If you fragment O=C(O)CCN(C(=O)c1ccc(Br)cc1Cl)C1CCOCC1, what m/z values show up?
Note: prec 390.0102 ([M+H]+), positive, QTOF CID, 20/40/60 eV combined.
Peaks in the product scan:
216.9047:100[C7H3BrClO+] 218.9135:12 373.9978:8 74.0167:7[C6H2+] 307.9533:6 188.9089:6[C6H3BrCl+] 109.9894:2
